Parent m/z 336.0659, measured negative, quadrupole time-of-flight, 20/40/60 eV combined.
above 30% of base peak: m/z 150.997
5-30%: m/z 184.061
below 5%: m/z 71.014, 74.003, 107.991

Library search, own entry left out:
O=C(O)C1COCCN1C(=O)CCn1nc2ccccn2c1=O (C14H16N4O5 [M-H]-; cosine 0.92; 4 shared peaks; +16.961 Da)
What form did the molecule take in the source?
[M-H]-
Neutral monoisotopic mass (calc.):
337.0732
Write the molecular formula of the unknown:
C14H15N3O5S
For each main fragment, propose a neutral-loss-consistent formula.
184.061 C8H10NO4-; 150.997 C6H3N2OS-
How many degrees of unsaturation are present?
9
Structure, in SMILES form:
O=C(O)C1COCCN1C(=O)CCn1cnc2sccc2c1=O
